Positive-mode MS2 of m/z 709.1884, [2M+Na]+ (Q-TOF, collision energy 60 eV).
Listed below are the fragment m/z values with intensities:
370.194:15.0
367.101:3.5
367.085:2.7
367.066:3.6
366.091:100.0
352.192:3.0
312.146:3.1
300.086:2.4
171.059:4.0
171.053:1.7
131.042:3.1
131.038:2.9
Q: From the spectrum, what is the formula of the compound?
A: C15H11F2N7O
Q: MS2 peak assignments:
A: 131.042 C5H5F2N2+
Q: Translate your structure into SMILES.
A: O=c1c2cnn(-c3ccccc3)c2nnn1Cc1nccn1C(F)F
